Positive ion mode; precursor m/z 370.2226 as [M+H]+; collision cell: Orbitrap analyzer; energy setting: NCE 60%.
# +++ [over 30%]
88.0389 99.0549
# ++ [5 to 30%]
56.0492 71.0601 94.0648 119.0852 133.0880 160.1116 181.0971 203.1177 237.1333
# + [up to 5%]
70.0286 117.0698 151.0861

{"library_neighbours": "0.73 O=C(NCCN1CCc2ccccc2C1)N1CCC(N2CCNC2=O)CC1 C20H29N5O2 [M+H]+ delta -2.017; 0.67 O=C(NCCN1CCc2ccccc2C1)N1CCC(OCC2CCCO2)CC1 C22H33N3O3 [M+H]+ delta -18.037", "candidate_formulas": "C17H33F2NO3S (+1.1 ppm), C20H27N5O2 (-3.1 ppm), C13H32N5O5P (+3.3 ppm), C12H29ClFN9O (-3.9 ppm), C12H28FN7O5 (+4.7 ppm); 18 CHNOPSFCl formulas within 5 ppm", "formula": "C20H27N5O2", "groups": "tertiary amine, urea, benzene ring, piperidine", "smiles": "Cc1noc(C2CCCN(C(=O)NCCN3CCc4ccccc4C3)C2)n1"}
